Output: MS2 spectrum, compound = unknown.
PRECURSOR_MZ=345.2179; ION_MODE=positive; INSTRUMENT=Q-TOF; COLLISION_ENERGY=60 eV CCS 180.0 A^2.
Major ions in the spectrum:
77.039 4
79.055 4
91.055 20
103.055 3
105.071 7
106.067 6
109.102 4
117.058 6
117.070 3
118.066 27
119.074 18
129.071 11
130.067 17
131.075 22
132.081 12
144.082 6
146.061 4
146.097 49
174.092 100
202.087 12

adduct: [M+H]+
formula: C20H28N2O3
smiles: CCC1(CNC(=O)Cc2cccc(N3CCCC3=O)c2)CCOCC1
